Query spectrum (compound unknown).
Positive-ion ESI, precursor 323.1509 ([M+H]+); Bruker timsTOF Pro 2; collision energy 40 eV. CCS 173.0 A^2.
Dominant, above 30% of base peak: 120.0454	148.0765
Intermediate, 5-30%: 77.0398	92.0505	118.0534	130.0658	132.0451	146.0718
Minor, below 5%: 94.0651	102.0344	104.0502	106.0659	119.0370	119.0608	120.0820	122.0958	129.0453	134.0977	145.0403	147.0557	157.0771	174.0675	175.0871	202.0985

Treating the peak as [M+H]+ leaves a neutral of 323.1509 - 1.0073 = 322.1436 Da.
Elemental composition C18H18N4O2 (+2.0 ppm, RDBE 12), picked from 39 formulas within 10 ppm.
Consistent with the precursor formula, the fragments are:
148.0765 C9H10NO+, loss of C9H9N3O
146.0718 C8H8N3+, loss of C10H11NO2
132.0451 C8H6NO+, loss of C10H13N3O
130.0658 C9H8N+, loss of C9H11N3O2
120.0454 C7H6NO+, loss of C11H13N3O
92.0505 C6H6N+, loss of C12H13N3O2
77.0398 C6H5+, loss of C12H14N4O2; phenyl
Fragment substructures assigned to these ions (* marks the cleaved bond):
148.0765 *C(=O)N(CC)c1ccccc1
Everything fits CCN(C(=O)C1=NN(c2ccccc2)C(=O)CN1)c1ccccc1, a C18H18N4O2 molecule.
